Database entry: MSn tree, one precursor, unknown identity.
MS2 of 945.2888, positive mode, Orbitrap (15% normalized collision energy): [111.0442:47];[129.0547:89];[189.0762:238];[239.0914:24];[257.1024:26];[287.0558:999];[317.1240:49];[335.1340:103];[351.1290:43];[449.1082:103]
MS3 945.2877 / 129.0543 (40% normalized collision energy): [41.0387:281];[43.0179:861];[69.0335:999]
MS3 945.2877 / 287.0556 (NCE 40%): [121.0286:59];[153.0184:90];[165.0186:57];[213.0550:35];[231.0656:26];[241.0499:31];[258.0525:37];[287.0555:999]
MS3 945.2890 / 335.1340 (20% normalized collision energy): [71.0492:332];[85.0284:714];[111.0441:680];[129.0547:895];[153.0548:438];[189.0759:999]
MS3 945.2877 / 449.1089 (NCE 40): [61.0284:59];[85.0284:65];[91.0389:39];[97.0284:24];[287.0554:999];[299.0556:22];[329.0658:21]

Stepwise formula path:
C41H53O25+, minus C35H44O22 gives C6H9O3+
C41H53O25+, minus C20H32O14 gives C21H21O11+
Determine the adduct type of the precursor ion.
[M+H]+
Molecular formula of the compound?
C41H52O25
Which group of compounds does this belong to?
Flavonoids / Flavonoid glycosides
Identify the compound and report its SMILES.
CC1OC(OCC2OC(Oc3c(-c4ccc(O)cc4)oc4cc(OC5OC(CO)C(O)C(O)C5O)cc(O)c4c3=O)C(OC3OC(C)C(OC(C)=O)C(O)C3O)C(O)C2O)C(O)C(O)C1O
